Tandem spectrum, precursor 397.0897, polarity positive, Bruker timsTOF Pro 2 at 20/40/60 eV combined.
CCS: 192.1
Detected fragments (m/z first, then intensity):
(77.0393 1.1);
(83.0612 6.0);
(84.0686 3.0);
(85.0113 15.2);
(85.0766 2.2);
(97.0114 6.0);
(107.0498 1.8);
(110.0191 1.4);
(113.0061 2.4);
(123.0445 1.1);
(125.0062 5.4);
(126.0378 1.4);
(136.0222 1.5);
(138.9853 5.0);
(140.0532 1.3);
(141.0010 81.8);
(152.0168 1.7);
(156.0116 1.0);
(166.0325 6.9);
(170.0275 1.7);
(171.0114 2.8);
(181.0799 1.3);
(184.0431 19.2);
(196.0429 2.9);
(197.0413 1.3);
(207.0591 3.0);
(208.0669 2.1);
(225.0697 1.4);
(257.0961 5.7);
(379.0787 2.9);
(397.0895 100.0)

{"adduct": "[M+H]+", "precursor_ion": "C17H21N2O5S2+", "fragments": "257.0961 C11H17N2O3S+; 184.0431 C8H10NO2S+; 166.0325 C8H8NOS+; 141.0010 C6H5O2S+; 125.0062 C6H5OS+; 97.0114 C5H5S+; 85.0113 C4H5S+; 83.0612 C4H7N2+", "formula": "C17H20N2O5S2", "groups": "carboxylic acid; methoxy; tertiary amine; sulfonamide; benzene ring; piperazine; thiophene", "smiles": "COc1ccc(S(=O)(=O)N2CCN(Cc3ccsc3C(=O)O)CC2)cc1"}
